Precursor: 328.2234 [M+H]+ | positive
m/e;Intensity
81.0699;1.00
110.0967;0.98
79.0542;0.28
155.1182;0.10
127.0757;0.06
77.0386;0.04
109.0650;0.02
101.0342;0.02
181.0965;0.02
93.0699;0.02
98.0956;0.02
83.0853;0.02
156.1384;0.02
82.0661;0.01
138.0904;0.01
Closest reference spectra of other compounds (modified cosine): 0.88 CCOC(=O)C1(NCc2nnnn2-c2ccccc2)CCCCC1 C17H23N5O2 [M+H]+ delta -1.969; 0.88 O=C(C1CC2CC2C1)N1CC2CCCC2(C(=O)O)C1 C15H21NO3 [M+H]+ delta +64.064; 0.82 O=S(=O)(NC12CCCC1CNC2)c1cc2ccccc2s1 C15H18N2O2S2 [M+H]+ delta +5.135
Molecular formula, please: C16H29N3O4
What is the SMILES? C1CCCCC1(NCC(=O)NC(=O)NC(C)(C)C)C(=O)OCC
MS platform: Bruker timsTOF Pro 2
CE: 60 eV
CCS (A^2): 185.9
